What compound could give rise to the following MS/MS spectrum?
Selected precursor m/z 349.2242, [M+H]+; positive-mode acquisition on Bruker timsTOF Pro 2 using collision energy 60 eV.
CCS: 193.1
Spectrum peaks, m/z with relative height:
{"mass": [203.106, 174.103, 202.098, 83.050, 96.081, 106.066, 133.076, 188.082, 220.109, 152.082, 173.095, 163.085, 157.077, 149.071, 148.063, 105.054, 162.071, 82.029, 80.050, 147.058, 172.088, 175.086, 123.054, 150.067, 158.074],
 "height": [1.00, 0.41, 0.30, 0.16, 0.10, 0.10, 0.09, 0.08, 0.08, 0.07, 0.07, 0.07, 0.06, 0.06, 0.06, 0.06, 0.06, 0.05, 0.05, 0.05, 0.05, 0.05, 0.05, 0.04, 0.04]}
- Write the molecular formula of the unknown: C18H28N4O3
- What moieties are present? amide; methoxy; aniline nitrogen; pyrrolidine; pyrimidine
- Resolved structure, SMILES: COCc1nc(OC)cc(N2CC(NC(=O)C3CC3C)C(C)(C)C2)n1
